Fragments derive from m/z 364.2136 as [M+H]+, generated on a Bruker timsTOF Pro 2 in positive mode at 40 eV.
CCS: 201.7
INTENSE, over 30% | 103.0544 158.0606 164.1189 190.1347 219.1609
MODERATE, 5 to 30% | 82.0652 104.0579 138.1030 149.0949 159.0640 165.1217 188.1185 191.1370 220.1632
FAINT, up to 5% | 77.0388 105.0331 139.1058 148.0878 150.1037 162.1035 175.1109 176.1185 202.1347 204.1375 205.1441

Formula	C21H25N5O
Groups	tertiary amine, benzene ring, piperazine, pyrimidine
Smiles	CC(C)c1ccnc(N2CCN(Cc3ncc(-c4ccccc4)o3)CC2)n1
